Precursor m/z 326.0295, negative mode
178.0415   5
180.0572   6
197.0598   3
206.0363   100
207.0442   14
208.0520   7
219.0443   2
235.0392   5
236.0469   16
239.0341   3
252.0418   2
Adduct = [M-H]-
Neutral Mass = 327.0379
Formula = C16H9NO7
Class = Phenanthrenes and derivatives
Groups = carboxylic acid, phenol, nitro, benzene ring
Smiles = Oc1ccc2cc([N+](=O)[O-])c3c(C(=O)O)cc4c(c3c2c1)OCO4
Name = Aristolochic acid C
Reported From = Aristolochia zollingeriana, Aristolochia pubescens, Aristolochia kankauensis and others
Instrument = Orbitrap ID-X
Collision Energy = 60% (normalized)
